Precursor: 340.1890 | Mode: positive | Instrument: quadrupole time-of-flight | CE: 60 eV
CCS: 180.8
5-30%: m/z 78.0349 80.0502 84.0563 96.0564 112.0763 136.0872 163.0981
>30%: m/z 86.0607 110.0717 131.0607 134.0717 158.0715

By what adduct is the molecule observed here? [M+H]+. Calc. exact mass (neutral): 339.1808. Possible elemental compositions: C16H34ClNS2 (-1.2 ppm), C16H25F4NO2 (-1.2 ppm), C17H21N7O (+2.8 ppm), C14H25N7OS (-7.1 ppm); 33 CHNOPSFCl formulas within 10 ppm. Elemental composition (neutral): C17H21N7O. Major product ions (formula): 163.0981 C8H11N4+, 158.0715 C9H8N3+, 136.0872 C7H10N3+, 134.0717 C7H8N3+, 110.0717 C5H8N3+, 86.0607 C4H8NO+, 80.0502 C5H6N+, 78.0349 C5H4N+. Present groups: methoxy; tertiary amine; benzene ring; pyrrolidine. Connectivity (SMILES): COC1CC(c2nc(C)n[nH]2)N(Cc2ncnn2-c2ccccc2)C1.
